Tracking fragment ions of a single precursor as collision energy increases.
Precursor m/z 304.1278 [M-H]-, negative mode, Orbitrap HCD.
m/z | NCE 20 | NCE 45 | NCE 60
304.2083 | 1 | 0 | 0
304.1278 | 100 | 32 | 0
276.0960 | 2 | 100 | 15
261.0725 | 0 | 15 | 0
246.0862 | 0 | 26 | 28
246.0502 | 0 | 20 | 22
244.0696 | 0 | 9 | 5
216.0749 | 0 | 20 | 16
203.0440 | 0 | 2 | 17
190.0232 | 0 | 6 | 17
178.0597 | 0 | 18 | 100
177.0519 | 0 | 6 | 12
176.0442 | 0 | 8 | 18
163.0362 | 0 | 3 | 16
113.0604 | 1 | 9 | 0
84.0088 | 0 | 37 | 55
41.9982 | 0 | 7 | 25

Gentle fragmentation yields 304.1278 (C13H17F3N3O2-) as the main ion, while stronger fragmentation makes 178.0597 (C6H7F3N3-) the main ion.
Formula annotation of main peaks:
276.0960 C11H13F3N3O2-; 261.0725 C10H10F3N3O2-; 246.0862 C10H11F3N3O-; 246.0502 C9H7F3N3O2-; 216.0749 C9H9F3N3-; 203.0440 C8H6F3N2O-; 190.0232 C6H3F3N3O-; 178.0597 C6H7F3N3-
Best-fit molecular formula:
C13H18F3N3O2
Connectivity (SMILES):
COCC1(C(=O)Nc2c(C)c(C(F)(F)F)nn2C)CCC1
